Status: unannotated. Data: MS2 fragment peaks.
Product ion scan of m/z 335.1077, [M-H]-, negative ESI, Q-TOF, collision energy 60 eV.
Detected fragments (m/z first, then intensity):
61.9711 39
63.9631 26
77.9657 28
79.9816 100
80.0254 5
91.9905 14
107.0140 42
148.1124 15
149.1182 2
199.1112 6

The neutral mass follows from [M-H]- as 335.1077 + 1.0073 = 336.1150 Da.
Searched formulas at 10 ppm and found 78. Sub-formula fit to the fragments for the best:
C13H21FN2O5S -1.6 ppm, 100%
C16H20N2O4S +1.8 ppm, 100%
C11H21ClN6O2S +4.3 ppm, 100%
C10H21N6O3PS +4.9 ppm, 100%
Equal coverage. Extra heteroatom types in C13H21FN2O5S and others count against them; C16H20N2O4S stands (+1.8 ppm, RDBE 8).
Peak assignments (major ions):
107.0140 C6H3O2-, loss of C10H16N2O2S
79.9816 H2NO2S-, loss of C16H17NO2
77.9657 NO2S-, loss of C16H19NO2
63.9631 O2S-, loss of C16H19N2O2
61.9711 NOS-, loss of C16H19NO3
Substructures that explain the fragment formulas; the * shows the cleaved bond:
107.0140 *C(=O)c1cc(*)c(C)o1
79.9816 *S(N)(=O)=O
77.9657 *S(N)(=O)=O
Our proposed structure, Cc1oc(C(=O)N(C)c2cccc(C(C)C)c2)cc1S(N)(=O)=O, matches the formula C16H20N2O4S.
